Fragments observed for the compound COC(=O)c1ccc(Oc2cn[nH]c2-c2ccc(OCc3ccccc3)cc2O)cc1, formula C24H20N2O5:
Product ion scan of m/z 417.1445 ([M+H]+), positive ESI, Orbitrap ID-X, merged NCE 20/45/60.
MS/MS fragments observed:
strong (>30%): 91.054 [C7H7+] / 417.145 [C24H21N2O5+]
medium (5-30%): 147.055 [C8H7N2O+] / 175.050 [C9H7N2O2+] / 268.084 [C15H12N2O3+] / 326.089 [C17H14N2O5+]
weak (<5%): 266.104 / 312.074 [C16H12N2O5+]
